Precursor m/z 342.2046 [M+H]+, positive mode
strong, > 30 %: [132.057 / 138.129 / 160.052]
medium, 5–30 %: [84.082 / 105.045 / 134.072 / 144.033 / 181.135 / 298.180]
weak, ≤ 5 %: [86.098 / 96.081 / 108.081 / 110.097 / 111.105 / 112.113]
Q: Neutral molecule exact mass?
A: 341.1964
Q: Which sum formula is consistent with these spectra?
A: C17H23N7O
Q: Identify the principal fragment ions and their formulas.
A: 298.180 C15H20N7+; 181.135 C10H17N2O+; 138.129 C9H16N+; 105.045 C6H5N2+; 84.082 C5H10N+
Q: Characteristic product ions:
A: 84.082 = tetrahydropyridinium (piperidine type)
Q: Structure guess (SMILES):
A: C1CCCN(C2CC(NC(=O)c3cccc(-n4nnnc4N)c3)C2)C1
Q: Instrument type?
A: Bruker timsTOF Pro 2
Q: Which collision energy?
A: 40 eV
Q: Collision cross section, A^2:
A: 191.3
